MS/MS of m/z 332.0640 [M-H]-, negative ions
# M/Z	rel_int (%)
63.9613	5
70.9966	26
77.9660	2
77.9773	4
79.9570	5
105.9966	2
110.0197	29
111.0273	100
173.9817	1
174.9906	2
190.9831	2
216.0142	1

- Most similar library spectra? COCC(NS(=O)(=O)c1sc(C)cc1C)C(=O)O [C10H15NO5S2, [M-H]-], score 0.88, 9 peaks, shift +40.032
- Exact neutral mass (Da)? 333.0705
- Which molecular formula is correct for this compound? C13H19NO5S2
- Substructures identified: carboxylic acid, sulfonamide, morpholine, thiophene
- What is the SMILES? Cc1cc(C)c(S(=O)(=O)N2CC(C)(C)OCC2C(=O)O)s1
- Assigned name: 4-[(3,5-dimethylthiophen-2-yl)sulfonyl]-6,6-dimethylmorpholine-3-carboxylic acid
- MS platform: Bruker timsTOF Pro 2
- Energy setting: 60 eV
- Collision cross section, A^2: 172.7
